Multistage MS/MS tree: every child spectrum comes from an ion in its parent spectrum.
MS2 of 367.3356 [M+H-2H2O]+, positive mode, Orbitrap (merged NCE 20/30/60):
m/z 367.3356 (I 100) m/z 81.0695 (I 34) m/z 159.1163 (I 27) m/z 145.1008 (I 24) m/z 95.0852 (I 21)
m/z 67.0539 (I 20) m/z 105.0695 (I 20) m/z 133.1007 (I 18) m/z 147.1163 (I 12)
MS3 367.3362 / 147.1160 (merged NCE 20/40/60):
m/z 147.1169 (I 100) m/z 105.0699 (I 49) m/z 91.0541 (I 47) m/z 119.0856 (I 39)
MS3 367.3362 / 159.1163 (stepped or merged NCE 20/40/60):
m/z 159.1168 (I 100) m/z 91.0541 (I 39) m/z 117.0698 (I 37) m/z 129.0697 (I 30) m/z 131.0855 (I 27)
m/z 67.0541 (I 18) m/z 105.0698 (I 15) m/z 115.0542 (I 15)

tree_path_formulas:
C27H43+, minus C16H28 gives C11H15+
C27H43+, minus C15H28 gives C12H15+
Q: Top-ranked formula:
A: C27H46O2
Q: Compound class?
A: Steroids and steroid derivatives
Q: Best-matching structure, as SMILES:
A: CC(C)CCCC(C)C1CCC2C3C(O)C=C4CC(O)CCC4(C)C3CCC12C
Q: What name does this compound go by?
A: 7alpha-Hydroxycholesterol
